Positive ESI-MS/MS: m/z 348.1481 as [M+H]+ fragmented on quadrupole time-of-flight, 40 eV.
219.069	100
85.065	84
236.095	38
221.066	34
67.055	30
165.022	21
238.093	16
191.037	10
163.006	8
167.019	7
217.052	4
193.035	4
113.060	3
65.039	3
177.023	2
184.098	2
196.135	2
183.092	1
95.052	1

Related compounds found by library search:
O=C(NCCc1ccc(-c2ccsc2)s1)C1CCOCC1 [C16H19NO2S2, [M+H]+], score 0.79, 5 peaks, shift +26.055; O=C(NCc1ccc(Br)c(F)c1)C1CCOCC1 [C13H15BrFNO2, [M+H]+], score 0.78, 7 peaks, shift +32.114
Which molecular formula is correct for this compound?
C18H22ClN3O2
Ion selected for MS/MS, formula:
C18H23ClN3O2+
Molecular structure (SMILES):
N#Cc1ccc(N2CCC(NC(=O)C3CCOCC3)CC2)cc1Cl
